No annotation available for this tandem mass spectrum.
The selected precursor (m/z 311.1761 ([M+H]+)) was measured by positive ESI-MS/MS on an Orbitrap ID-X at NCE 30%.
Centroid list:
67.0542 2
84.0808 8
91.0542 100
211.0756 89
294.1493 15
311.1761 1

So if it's [M+H]+, the molecule itself is 311.1761 - 1.0073 = 310.1688 Da.
13 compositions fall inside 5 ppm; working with C19H22N2O2 (+2.2 ppm; RDBE 10).
Fragments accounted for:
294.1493 C19H20NO2+, loss of ammonia (H3N)
211.0756 C14H11O2+, loss of C5H12N2
91.0542 C7H7+, loss of C12H16N2O2; benzyl/tropylium
84.0808 C5H10N+, loss of C14H13NO2
These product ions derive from NC1(CNC(=O)c2ccc(OCc3ccccc3)cc2)CCC1, molecular formula C19H22N2O2.
